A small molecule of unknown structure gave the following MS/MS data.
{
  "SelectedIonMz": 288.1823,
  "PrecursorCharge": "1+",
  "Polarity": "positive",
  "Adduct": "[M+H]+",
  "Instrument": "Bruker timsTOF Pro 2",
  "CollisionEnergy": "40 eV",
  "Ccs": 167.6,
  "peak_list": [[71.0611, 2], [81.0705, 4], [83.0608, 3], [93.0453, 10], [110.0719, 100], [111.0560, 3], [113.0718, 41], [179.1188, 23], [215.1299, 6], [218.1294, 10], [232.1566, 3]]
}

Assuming [M+H]+, what neutral mass results? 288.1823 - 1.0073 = 287.1750 Da.
Candidate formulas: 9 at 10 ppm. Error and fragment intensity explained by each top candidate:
C15H21N5O +1.4 ppm, 100%
C12H22FN5O2 -2.5 ppm, 100%
C13H26N3O2P -4.3 ppm, 95%
Coverage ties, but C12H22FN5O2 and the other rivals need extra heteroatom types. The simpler C15H21N5O is right (+1.4 ppm; RDBE 8).
Main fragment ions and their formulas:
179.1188 C10H15N2O+, loss of C5H7N3
113.0718 C5H9N2O+, loss of C10H13N3
110.0719 C5H8N3+, loss of C10H14N2O
93.0453 C5H5N2+, loss of C10H17N3O
81.0705 C6H9+, loss of C9H13N5O
Confirmed: C1(Nc2ncc(C)cn2)CCC(Cc2nnc(CC)o2)C1 (C15H21N5O).
